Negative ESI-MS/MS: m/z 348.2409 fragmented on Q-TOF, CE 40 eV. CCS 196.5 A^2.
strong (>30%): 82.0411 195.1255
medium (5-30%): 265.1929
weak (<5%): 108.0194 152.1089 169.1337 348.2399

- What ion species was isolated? [M-H]-
- Formulas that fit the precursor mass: C18H31N5O2 (+1.1 ppm), C13H32ClN9 (+3.6 ppm), C17H35NO6 (+5.0 ppm), C15H35N5O2S (-8.5 ppm), C13H29F2N9 (-9.2 ppm); 11 CHNOPSFCl formulas within 10 ppm
- Deduce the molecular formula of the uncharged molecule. C18H31N5O2
- Fragmentation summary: 265.1929 C15H25N2O2-; 195.1255 C9H15N4O-; 108.0194 C4H2N3O-; 82.0411 C3H4N3-
- Putative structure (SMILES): CC(C)CC(NC(=O)C1CCN(CC(C)C)C1)C(=O)Nc1cc[nH]n1
- Proposed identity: 4-methyl-2-{[1-(2-methylpropyl)pyrrolidin-3-yl]formamido}-N-(1H-pyrazol-3-yl)pentanamide
